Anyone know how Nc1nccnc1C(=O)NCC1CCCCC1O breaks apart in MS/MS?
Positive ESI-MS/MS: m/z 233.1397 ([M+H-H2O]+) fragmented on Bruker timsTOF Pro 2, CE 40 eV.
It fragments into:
77.0399 6
94.0404 100 C4H4N3+
95.0850 10 C7H11+
122.0346 16 C5H4N3O+
